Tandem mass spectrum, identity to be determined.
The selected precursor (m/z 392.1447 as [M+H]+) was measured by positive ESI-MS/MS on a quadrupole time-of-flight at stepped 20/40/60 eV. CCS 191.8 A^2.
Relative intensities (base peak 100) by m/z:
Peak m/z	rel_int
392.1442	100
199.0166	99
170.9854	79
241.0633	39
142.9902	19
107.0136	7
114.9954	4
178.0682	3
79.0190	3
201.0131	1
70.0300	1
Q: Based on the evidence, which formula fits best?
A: C18H24ClF2NO4
Q: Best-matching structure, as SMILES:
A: CCCOc1c(Cl)cc(C(=O)N2CCOCC2CC(F)F)cc1OCC
